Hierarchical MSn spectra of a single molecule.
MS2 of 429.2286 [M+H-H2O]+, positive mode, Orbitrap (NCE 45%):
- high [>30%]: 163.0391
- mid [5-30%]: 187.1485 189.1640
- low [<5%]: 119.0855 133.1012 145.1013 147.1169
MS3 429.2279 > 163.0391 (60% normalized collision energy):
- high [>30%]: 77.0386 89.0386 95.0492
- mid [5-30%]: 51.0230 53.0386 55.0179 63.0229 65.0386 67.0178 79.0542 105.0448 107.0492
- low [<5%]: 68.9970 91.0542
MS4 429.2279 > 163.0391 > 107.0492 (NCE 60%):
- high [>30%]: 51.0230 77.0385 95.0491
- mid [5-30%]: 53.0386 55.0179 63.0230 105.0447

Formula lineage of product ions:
C25H33O6+ -(C16H26O3)-> C9H7O3+ -(C2O2)-> C7H7O+
Q: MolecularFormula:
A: C25H34O7
Q: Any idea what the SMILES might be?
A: C1(O)CC2(C)C(CCC(C)C23Cc2c(O)cc(CO)c(C=O)c2O3)C(C)(C)C1OC(C)=O
